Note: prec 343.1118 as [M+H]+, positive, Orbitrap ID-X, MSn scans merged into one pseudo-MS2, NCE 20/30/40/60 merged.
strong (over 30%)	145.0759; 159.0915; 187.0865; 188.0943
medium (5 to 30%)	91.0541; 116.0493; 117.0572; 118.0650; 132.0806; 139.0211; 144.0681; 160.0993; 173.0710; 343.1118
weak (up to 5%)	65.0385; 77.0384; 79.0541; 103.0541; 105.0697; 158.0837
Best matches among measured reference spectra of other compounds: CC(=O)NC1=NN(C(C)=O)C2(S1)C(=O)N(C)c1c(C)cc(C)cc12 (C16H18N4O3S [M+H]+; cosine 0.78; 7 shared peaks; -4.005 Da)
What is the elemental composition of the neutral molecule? C18H18N2O3S
Which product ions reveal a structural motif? 77.0384 = phenyl
Proper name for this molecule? 6,7-dimethyl-3-{[(4-methylphenyl)sulfonyl]methyl}quinoxalin-2(1H)-one
What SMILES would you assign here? Cc1cc2[nH]c(=O)c(CS(=O)(=O)c3ccc(C)cc3)nc2cc1C
